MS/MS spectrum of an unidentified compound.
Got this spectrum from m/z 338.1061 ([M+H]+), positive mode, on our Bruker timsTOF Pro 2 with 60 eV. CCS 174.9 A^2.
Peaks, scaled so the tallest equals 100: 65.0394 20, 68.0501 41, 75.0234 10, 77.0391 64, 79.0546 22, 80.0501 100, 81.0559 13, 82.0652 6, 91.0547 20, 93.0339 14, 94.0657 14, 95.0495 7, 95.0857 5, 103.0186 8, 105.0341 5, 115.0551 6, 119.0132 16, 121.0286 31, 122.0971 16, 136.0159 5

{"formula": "C16H19NO5S", "smiles": "S(=O)(=O)(c1cc(C(=O)O)ccc1OC)N1CC2CC=CCC2C1"}
